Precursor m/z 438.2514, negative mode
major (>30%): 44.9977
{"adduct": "[M+HCOO]-", "neutral_mass": "393.2529", "candidate_formulas": "C23H31N5O (+0.9 ppm), C21H36N3O2P (-3.3 ppm), C18H31F4N5 (+4.2 ppm); 15 CHNOPSFCl formulas within 5 ppm", "formula": "C23H31N5O", "smiles": "n1c(C)cc(N2CCC(NC(=O)NC3CCCc4ccc(C)cc43)CC2)nc1C", "instrument": "Orbitrap ID-X", "collision_energy": "60% (normalized)"}
